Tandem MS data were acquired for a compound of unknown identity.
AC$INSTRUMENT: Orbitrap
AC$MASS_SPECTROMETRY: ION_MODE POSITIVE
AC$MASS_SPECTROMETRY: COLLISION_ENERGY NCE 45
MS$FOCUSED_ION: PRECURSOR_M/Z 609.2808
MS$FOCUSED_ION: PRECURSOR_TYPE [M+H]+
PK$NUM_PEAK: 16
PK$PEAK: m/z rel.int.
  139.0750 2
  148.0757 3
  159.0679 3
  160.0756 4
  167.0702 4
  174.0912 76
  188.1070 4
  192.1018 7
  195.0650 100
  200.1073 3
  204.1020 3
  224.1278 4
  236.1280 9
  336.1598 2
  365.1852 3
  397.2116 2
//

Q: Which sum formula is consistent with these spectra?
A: C33H40N2O9
Q: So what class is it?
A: Alkaloids and derivatives / Yohimbine alkaloids
Q: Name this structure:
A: reserpine
Q: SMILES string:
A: COC(=O)C1C2CC3c4[nH]c5cc(OC)ccc5c4CCN3CC2CC(OC(=O)c2cc(OC)c(OC)c(OC)c2)C1OC
Q: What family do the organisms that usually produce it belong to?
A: Apocynaceae
